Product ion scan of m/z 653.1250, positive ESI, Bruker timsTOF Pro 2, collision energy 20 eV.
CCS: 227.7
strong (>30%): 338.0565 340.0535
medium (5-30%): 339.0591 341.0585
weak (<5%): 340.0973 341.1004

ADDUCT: [2M+Na]+
NEUTRAL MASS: 315.0674
FORMULA: C14H15ClFNO4
PRECURSOR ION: C28H30Cl2F2N2NaO8+
FRAGMENTS: 338.0565 C14H15ClFNNaO4+
